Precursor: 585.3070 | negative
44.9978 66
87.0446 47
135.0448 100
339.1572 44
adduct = [M+HCOO]-
formula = C32H44O7
fragments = 135.0448 C8H7O2-, 87.0446 C4H7O2-, 44.9978 CHO2-
class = Steroids and steroid derivatives / Pregnane steroids
smiles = CC(C)C(=O)OCC(=O)C12OC(C3CCCCC3)OC1CC1C3CCC4=CC(=O)C=CC4(C)C3C(O)CC12C
name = Ciclesonide
instrument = Orbitrap ID-X
collision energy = NCE 60
